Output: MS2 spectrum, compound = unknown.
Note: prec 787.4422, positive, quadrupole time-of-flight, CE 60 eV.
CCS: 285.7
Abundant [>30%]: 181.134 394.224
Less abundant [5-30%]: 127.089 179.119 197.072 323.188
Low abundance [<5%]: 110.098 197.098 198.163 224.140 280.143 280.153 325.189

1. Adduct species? [2M+H]+
2. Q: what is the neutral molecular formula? C22H27N5O2
3. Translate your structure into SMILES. Cc1nc(-c2ccccc2)ncc1C(=O)NC1CCN(C2CCN(C)C2=O)CC1
